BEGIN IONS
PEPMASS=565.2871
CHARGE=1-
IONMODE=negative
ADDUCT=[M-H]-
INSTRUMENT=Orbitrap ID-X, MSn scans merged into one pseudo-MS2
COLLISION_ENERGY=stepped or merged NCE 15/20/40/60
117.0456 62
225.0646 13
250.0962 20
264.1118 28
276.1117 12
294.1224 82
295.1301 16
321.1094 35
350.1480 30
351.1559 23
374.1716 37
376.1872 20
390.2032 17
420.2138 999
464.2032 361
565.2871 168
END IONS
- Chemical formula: C28H38N8O5
- Proposed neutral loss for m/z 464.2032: C5H11NO
- Annotated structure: CC1CN(C(=O)Nc2ccc(-c3nc(N4CCOCC4)c4cnn(CCCCCCC(=O)NO)c4n3)cc2)CCO1
- Record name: HDACs/mTOR Inhibitor 1
